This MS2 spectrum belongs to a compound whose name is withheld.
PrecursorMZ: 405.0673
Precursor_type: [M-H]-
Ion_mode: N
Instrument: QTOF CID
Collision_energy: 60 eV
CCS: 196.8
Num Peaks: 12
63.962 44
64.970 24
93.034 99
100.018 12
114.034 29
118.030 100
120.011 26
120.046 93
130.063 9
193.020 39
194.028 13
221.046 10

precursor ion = C19H18ClN2O4S-
formula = C19H19ClN2O4S
smiles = O=C(NC1CCOc2ccccc21)c1ccc(Cl)c(S(=O)(=O)NC2CC2)c1
